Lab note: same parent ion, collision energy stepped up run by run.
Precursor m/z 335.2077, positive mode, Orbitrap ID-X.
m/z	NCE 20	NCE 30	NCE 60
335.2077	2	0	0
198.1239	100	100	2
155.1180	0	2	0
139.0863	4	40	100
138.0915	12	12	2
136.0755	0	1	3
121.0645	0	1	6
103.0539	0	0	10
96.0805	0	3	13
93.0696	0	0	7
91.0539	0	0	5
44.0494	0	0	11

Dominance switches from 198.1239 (C9H16N3O2+) to 139.0863 (C7H11N2O+) across the collision energy range.
How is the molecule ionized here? [M+H]+. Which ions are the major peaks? 198.1239 C9H16N3O2+; 139.0863 C7H11N2O+; 138.0915 C8H12NO+; 103.0539 C8H7+; 96.0805 C6H10N+; 44.0494 C2H6N+. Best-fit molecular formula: C17H26N4O3. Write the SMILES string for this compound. CNC(=O)CN1CCC(NC(=O)N2CCC(c3ccco3)C2)CC1.
